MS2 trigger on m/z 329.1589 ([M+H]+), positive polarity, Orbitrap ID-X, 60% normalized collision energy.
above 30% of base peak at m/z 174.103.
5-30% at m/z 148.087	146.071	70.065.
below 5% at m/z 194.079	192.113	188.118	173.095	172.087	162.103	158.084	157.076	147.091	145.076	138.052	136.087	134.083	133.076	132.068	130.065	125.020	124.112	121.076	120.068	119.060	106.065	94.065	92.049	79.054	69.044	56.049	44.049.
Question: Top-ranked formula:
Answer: C15H19F3N4O
Question: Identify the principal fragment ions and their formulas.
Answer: 194.079 C8H11F3NO+, 174.103 C10H12N3+, 148.087 C8H10N3+, 146.071 C8H8N3+, 70.065 C4H8N+
Question: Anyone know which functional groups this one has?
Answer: amide; trifluoromethyl
Question: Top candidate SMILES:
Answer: CN(C(=O)CCC(F)(F)F)C1CN(c2cc3c(nn2)CCC3)C1
